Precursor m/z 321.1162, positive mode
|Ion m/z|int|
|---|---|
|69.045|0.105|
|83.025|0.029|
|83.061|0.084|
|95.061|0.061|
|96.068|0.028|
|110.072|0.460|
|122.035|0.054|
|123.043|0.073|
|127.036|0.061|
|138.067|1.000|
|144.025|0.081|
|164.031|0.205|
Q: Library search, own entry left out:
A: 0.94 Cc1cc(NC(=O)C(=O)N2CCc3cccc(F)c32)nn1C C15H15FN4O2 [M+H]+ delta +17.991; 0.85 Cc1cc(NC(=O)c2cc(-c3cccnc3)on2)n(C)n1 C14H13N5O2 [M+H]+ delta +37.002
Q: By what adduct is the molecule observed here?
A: [M+H]+
Q: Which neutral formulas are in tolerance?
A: C9H22ClFN4O3S (+1.3 ppm), C15H14F2N4O2 (+1.4 ppm), C10H17F5N4S (-1.5 ppm), C12H21ClN4O2S (+4.8 ppm), C17H17FO5 (+9.1 ppm); 63 CHNOPSFCl formulas within 10 ppm
Q: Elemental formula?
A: C15H14F2N4O2
Q: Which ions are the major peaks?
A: 164.031 C9H4F2N+, 138.067 C6H8N3O+, 110.072 C5H8N3+
Q: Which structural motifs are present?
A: amide, benzene ring, pyrazole, aryl fluoride
Q: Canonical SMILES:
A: Cc1cc(NC(=O)C(=O)N2CCc3c(F)cc(F)cc32)nn1C
Q: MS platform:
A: Bruker timsTOF Pro 2
Q: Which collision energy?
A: 60 eV
Q: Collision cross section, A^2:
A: 175.9
